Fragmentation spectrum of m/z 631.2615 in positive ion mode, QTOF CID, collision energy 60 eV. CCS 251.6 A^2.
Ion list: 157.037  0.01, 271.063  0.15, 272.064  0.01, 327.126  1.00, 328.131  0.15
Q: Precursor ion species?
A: [2M+Na]+
Q: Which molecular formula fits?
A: C15H20N4OS
Q: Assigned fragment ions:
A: 271.063 C11H12N4NaOS+
Q: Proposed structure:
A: CN(C(=O)c1cc(C2CC2)n(C(C)(C)C)n1)c1nccs1
